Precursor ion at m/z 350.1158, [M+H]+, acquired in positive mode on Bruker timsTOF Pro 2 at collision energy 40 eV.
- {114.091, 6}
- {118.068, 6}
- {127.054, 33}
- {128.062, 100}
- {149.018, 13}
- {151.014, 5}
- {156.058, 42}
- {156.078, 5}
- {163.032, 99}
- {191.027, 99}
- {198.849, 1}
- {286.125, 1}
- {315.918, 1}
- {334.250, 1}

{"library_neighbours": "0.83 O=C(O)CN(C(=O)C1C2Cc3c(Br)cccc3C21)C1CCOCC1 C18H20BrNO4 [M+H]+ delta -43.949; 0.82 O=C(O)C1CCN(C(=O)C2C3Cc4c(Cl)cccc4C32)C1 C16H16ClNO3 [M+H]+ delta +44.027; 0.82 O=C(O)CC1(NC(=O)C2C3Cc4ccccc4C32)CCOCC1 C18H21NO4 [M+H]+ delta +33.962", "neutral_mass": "349.1081", "formula": "C18H20ClNO4", "fragments": "191.027 C11H8ClO+; 163.032 C10H8Cl+; 128.062 C10H8+; 127.054 C10H7+; 114.091 C6H12NO+", "groups": "carboxylic acid, amide, benzene ring, aryl chloride", "smiles": "O=C(O)CN(C(=O)C1C2Cc3c(Cl)cccc3C21)C1CCOCC1"}
